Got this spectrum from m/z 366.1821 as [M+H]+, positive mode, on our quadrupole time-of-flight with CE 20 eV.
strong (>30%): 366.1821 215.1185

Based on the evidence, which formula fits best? C21H23N3O3
Inferred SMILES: C(=O)(Nc1ccc(OC)cc1)C1CCCN1CCOc1cccc(C#N)c1
